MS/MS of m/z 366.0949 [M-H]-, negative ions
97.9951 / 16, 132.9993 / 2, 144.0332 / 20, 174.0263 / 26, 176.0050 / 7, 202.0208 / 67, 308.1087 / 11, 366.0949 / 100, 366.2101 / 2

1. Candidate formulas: C16H21N3O3S2 (-0.7 ppm), C10H17F4N3O7 (+5.2 ppm), C15H20ClF2NO5 (+6.5 ppm); 112 CHNOPSFCl formulas within 10 ppm
2. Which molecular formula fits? C16H21N3O3S2
3. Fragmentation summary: 202.0208 C10H6N2OS-, 97.9951 C3H2N2S-
4. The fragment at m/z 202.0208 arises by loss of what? C6H14NO2S
5. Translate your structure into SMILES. CCCN(CCC)S(=O)(=O)c1ccc(C(=O)Nc2nccs2)cc1
6. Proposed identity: 4-(dipropylsulfamoyl)-N-(1,3-thiazol-2-yl)benzamide
7. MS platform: Bruker timsTOF Pro 2
8. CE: 20/40/60 eV combined
9. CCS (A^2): 192.1
